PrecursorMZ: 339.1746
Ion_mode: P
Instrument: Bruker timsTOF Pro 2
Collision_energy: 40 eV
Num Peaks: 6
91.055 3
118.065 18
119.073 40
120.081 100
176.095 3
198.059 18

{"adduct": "[M+H]+", "formula": "C17H26N2O3S", "smiles": "Cc1ccccc1N(CC(=O)N1CC(C)(C)C1(C)C)S(C)(=O)=O"}
